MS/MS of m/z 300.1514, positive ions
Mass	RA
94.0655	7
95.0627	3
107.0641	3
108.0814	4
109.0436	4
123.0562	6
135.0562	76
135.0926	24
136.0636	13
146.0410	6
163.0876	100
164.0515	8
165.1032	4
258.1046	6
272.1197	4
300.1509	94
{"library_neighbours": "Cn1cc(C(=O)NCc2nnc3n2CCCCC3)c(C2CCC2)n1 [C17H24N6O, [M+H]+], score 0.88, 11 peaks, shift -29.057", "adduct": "[M+H]+", "formula": "C17H18FN3O", "name": "1-(3-cyclobutyl-1-methyl-1H-pyrazole-4-carbonyl)-5-fluoro-2,3-dihydro-1H-indole", "smiles": "Cn1cc(C(=O)N2CCc3cc(F)ccc32)c(C2CCC2)n1", "instrument": "Bruker timsTOF Pro 2", "collision_energy": "20/40/60 eV combined", "ccs": "170.7"}
